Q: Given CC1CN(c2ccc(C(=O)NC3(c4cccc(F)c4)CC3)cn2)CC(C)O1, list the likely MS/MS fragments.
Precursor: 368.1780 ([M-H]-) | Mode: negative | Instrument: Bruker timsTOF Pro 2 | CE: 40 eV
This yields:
191.1195:100[C11H15N2O-] 350.1674:22[C21H21FN3O-] 247.1445:16 176.0506:9 247.1518:9 366.1632:8 95.0286:6[C6H4F-] 264.0966:5[C16H11FN3-] 368.1762:5[C21H23FN3O2-] 94.0313:5 132.0452:4[C8H6NO-] 156.0447:4[C10H6NO-] 174.0389:4 282.1011:3 108.0458:3[C6H6NO-] 175.0517:3[C9H7N2O2-]
Ion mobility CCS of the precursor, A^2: 203.0
